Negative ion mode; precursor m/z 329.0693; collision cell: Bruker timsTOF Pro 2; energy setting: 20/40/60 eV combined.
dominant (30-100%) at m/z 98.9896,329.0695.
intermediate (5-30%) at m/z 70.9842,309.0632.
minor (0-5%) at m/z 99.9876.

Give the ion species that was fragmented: [M-H]-
Elemental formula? C13H13F3N4OS
What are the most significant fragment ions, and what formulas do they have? 309.0632 C13H11F2N4OS-
functional_groups: amide, thioether, benzene ring, trifluoromethyl
What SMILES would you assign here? CN(CC(F)(F)F)C(=O)c1ccc(CSc2nnc[nH]2)cc1
